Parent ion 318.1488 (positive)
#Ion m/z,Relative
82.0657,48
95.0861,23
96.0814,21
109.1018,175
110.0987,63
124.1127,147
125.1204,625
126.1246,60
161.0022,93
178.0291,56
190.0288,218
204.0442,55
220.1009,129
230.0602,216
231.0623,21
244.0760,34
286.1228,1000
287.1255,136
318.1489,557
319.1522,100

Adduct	[M+H]+
Neutral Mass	317.1409
Formula	C13H23N3O4S
Precursor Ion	C13H24N3O4S+
Smiles	COCCC1CCCCN(S(=O)(=O)c2c(N)noc2C)C1
Instrument	Bruker timsTOF Pro 2
Collision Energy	20 eV
Ccs	164.5
